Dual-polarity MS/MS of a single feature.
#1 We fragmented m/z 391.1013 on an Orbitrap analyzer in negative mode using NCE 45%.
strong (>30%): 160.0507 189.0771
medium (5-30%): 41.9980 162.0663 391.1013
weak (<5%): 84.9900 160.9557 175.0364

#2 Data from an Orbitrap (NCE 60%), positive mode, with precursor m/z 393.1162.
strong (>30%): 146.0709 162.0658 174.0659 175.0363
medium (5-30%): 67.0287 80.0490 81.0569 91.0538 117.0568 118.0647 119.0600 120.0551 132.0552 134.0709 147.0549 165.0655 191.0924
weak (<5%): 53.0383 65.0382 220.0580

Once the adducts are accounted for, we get 392.1086 from 391.1013 as [M-H]-, 392.1089 from 393.1162 as [M+H]+.
Formula	C18H15F3N4O3
Fragments	from the [M-H]- precursor, 84.9900 CF3O-; 41.9980 CNO-
Smiles	n1c2c(c(=O)n3[nH]ccc13)CN(C(=O)Cc1ccc(OC(F)(F)F)cc1)CC2
